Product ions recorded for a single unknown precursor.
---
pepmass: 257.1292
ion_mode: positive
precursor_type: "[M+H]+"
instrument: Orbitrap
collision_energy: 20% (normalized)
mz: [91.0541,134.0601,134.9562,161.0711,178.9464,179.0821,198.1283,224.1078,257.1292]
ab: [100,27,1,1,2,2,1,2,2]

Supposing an [M+H]+ ion, M works out to 257.1292 - 1.0073 = 256.1219 Da.
Entry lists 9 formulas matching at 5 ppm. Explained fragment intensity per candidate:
C12H17FN2O3 -1.6 ppm, 96%
C6H18FN6O2P +2.5 ppm, 98%
C15H16N2O2 +2.9 ppm, 98%
Equal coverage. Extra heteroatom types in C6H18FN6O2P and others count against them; C15H16N2O2 stands (+2.9 ppm, RDBE 9).
The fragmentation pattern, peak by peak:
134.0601 C8H8NO+, loss of C7H9NO
91.0541 C7H7+, loss of C8H10N2O2; benzyl/tropylium
Cleaved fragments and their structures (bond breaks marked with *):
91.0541 *Cc1ccccc1
The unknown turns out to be TH34; its formula is C15H16N2O2 and its SMILES is Cc1ccc(C(=O)NO)cc1NCc1ccccc1.
